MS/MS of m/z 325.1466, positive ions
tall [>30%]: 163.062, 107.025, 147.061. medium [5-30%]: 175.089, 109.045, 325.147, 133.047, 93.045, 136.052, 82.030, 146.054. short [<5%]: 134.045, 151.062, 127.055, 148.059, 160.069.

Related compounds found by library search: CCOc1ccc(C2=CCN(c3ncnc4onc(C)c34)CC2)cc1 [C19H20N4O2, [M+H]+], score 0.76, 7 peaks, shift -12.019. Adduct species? [M+H]+. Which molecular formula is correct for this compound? C18H17FN4O. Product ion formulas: 163.062 C7H7N4O+, 147.061 C10H8F+, 136.052 C6H6N3O+, 133.047 C9H6F+, 109.045 C7H6F+. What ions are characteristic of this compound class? 109.045 = fluorobenzyl. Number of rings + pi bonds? 12. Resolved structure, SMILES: Cc1noc2ncnc(N3CC4(CCC4)C3c3ccc(F)cc3)c12. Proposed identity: 1-(4-fluorophenyl)-2-{3-methyl-[1,2]oxazolo[5,4-d]pyrimidin-4-yl}-2-azaspiro[3.3]heptane. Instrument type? Bruker timsTOF Pro 2. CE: 20/40/60 eV combined. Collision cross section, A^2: 174.6.
